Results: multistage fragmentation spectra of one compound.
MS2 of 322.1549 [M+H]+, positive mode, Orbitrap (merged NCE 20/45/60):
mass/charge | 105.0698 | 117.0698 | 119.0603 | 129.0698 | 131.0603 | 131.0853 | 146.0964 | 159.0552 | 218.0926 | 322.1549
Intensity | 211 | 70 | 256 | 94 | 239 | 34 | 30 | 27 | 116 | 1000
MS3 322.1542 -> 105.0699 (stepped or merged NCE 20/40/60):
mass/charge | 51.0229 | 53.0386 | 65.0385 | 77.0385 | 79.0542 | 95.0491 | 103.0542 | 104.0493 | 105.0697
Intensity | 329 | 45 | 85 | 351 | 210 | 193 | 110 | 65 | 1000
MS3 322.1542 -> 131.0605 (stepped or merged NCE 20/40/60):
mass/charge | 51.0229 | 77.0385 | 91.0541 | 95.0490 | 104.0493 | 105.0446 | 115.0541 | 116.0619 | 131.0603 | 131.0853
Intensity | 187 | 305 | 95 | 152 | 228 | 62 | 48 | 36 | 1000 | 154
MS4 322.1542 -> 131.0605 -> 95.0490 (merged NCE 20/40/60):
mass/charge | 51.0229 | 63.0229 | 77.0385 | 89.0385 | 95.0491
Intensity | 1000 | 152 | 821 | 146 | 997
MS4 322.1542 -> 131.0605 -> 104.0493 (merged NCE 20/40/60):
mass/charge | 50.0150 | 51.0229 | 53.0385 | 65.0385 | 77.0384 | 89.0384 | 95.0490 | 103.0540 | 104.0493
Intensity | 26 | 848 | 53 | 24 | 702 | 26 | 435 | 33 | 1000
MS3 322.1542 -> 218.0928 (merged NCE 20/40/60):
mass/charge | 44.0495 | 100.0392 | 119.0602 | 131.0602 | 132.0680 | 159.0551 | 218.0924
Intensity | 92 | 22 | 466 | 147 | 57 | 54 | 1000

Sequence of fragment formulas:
C19H20N3O2+ -(C11H11N3O2)-> C8H9+
C19H20N3O2+ -(C11H13NO2)-> C8H7N2+ -(CHN)-> C7H6N+
C19H20N3O2+ -(C8H8)-> C11H12N3O2+
- What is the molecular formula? C19H19N3O2
- Write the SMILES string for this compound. O=C(Cn1cnc2ccccc21)NCC1Cc2ccccc2CO1
